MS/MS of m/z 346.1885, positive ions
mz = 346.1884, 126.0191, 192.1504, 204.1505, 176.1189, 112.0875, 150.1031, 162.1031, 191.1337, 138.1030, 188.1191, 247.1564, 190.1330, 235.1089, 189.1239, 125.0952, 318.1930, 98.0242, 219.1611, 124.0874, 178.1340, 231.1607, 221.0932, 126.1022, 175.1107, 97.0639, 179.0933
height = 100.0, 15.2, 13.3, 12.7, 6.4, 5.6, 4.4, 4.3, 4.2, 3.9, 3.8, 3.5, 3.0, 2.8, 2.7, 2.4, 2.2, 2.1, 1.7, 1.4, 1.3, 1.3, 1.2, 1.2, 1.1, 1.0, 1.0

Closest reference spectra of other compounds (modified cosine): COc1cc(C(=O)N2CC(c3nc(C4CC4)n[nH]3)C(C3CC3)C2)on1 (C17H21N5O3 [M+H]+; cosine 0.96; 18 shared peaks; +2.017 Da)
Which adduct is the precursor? [M+H]+
Monoisotopic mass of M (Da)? 345.1801
Candidate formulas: C17H23N5O3 (+3.3 ppm), C15H25F2N5S (+3.9 ppm), C17H23F4N3 (-4.6 ppm), C12H23F4N5O2 (+7.1 ppm); 37 CHNOPSFCl formulas within 10 ppm
Best-fit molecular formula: C17H23N5O3
Looking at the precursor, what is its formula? C17H24N5O3+
Tentative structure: COc1cc(C(=O)N2CC(c3nc(C(C)C)n[nH]3)C(C3CC3)C2)on1
Instrument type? Bruker timsTOF Pro 2
Energy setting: stepped 20/40/60 eV
CCS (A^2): 183.8
